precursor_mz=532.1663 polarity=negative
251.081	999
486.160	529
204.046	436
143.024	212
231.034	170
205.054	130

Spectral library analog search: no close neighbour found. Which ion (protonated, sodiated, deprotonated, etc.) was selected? [M+HCOO]-. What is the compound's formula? C26H25N5O3S. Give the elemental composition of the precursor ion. C27H26N5O5S-. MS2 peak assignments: 486.160 C26H24N5O3S-. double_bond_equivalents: 17. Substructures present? amide, methoxy, thioether, benzene ring. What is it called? 2-methoxy-N-[4-(4-methyl-5-{[2-oxo-2-(4-toluidino)ethyl]sulfanyl}-4H-1,2,4-triazol-3-yl)phenyl]benzamide. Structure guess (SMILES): COc1ccccc1C(=O)Nc1ccc(-c2nnc(SCC(=O)Nc3ccc(C)cc3)n2C)cc1. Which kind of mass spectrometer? Orbitrap ID-X. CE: NCE 15/20/60 merged.
